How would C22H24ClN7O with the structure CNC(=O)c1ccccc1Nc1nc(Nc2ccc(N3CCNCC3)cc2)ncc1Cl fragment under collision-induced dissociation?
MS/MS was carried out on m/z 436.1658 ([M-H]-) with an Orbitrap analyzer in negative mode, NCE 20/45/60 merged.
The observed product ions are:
100.9910 5
131.0488 14
156.0565 3
157.0644 20
201.1140 56 C11H13N4-
317.1272 9
405.1215 8 C21H18ClN6O-
436.1637 100 C22H23ClN7O-
